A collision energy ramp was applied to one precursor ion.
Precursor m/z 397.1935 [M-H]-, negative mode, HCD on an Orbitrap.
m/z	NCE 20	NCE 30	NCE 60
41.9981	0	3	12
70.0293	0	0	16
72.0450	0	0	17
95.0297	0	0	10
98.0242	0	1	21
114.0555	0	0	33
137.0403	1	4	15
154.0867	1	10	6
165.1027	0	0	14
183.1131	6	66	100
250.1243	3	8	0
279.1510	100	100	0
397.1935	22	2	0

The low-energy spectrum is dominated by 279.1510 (C15H20FN2O2-), the high-energy spectrum by 183.1131 (C9H15N2O2-).
Label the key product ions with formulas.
279.1510 C15H20FN2O2-; 183.1131 C9H15N2O2-; 165.1027 C9H13N2O-; 137.0403 C8H6FO-; 114.0555 C5H8NO2-; 98.0242 C4H4NO2-; 72.0450 C3H6NO-; 70.0293 C3H4NO-
Chemical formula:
C23H27FN2O3
Proposed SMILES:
CC(O)(CNC(=O)C1CCCN(C(=O)Cc2ccccc2)C1)c1ccc(F)cc1
